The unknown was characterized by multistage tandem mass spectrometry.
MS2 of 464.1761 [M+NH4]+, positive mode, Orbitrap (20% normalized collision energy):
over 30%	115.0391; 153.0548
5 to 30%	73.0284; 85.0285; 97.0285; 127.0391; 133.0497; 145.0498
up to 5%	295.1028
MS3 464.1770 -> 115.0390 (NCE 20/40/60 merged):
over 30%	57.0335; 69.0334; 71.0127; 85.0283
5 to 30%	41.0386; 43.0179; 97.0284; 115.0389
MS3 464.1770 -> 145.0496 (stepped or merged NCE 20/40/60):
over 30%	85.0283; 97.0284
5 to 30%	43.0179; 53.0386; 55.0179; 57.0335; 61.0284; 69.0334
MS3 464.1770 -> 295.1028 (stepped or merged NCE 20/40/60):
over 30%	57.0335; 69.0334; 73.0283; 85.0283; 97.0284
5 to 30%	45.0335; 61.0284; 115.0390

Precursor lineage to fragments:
C19H30NO12+ -(C14H23NO9)-> C5H7O3+
C19H30NO12+ -(C13H21NO8)-> C6H9O4+
C19H30NO12+ -(C8H11NO3)-> C11H19O9+
{"formula": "C19H26O12", "name": "Gaultherin", "smiles": "COC(=O)c1ccccc1OC1OC(COC2OCC(O)C(O)C2O)C(O)C(O)C1O", "reported_from": "Paeonia tenuifolia, Paeonia anomala, Gaultheria pyroloides, Gaultheria pyrolifolia and others"}
